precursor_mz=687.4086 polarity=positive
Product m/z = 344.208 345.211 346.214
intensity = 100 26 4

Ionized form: [2M+H]+. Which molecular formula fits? C18H25N5O2. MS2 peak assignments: 344.208 C18H26N5O2+. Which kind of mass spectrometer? Bruker timsTOF Pro 2. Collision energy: 20 eV. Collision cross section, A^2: 263.8.
